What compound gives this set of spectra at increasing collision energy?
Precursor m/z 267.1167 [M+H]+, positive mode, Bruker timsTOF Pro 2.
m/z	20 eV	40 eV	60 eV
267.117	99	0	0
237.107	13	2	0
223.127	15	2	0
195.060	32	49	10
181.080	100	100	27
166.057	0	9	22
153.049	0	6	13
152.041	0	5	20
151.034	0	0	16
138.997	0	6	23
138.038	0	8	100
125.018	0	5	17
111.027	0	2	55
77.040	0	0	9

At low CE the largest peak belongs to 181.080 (C9H13N2S+); by high CE, 138.038 (C7H8NS+) is largest.
{"fragments": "237.107 C12H17N2OS+, 223.127 C12H19N2S+, 195.060 C9H11N2OS+, 181.080 C9H13N2S+, 166.057 C8H10N2S+, 153.049 C7H9N2S+, 152.041 C7H8N2S+, 151.034 C7H7N2S+", "formula": "C13H18N2O2S", "smiles": "CC1(C(=O)Nc2nc3c(s2)CCC3(C)C)COC1"}
